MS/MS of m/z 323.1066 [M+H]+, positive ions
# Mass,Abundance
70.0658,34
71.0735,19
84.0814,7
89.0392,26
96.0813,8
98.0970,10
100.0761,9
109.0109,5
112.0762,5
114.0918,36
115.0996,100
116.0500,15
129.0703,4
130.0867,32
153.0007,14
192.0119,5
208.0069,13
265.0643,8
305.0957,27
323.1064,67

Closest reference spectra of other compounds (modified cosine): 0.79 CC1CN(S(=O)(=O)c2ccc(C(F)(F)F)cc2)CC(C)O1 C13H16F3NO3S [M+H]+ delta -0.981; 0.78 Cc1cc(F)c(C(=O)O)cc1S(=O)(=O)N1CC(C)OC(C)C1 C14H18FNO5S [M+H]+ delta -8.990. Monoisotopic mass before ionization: 322.0987. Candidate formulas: C15H18N2O4S (+1.8 ppm), C18H17F3S (-3.1 ppm), C12H16F6O3 (-3.2 ppm), C13H15FN6OS (-5.9 ppm), C16H19FN2S2 (+6.1 ppm); 68 CHNOPSFCl formulas within 10 ppm. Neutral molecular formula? C15H18N2O4S. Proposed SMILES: c1ccc(S(=O)(=O)N2CC(C)OC(C)C2)c(-c2ccno2)c1. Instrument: Bruker timsTOF Pro 2. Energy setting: stepped 20/40/60 eV. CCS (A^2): 165.1.
